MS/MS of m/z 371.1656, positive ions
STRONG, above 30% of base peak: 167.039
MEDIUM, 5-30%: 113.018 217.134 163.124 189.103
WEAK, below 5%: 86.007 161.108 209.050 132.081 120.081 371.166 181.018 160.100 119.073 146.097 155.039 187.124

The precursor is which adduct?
[M+H]+
Identify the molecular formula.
C18H22N6OS
Proposed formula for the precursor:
C18H23N6OS+
Assigned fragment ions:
217.134 C13H17N2O+; 209.050 C8H9N4OS+; 189.103 C11H13N2O+; 167.039 C6H7N4S+; 163.124 C10H15N2+; 161.108 C10H13N2+; 132.081 C9H10N+
Name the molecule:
3-({6-methylimidazo[2,1-b][1,3,4]thiadiazol-2-yl}amino)-1-(4-phenylpiperazin-1-yl)propan-1-one
Structure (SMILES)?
Cc1cn2nc(NCCC(=O)N3CCN(c4ccccc4)CC3)sc2n1
Which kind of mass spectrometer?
Bruker timsTOF Pro 2
Which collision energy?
40 eV
CCS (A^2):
200.1
